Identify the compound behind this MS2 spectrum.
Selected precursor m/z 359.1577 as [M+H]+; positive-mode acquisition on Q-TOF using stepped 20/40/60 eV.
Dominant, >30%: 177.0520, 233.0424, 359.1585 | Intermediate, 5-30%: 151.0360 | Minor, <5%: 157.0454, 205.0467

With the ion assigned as [M+H]+, the free molecule has mass 359.1577 - 1.0073 = 358.1504.
Entry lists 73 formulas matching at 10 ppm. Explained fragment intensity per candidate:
C13H20F2N8S +1.3 ppm, 100%
C15H26N4O2S2 +2.0 ppm, 100%
C20H20F2N2O2 +3.2 ppm, 100%
C14H22N4O7 +4.4 ppm, 100%
Coverage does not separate C20H20F2N2O2 from C14H22N4O7; the formula is C20H20F2N2O2 (+3.2 ppm, RDBE 11).
The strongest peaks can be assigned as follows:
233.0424 C13H7F2O2+, loss of C7H14N2
177.0520 C11H7F2+, loss of C9H14N2O2
157.0454 C11H6F+, loss of C9H15FN2O2
Substructures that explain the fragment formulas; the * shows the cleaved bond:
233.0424 *C(=O)c1ccc(Oc2ccc(F)cc2F)cc1
The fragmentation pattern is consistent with O=C(c1ccc(Oc2ccc(F)cc2F)cc1)N1C2CCNCC1CC2, formula C20H20F2N2O2.
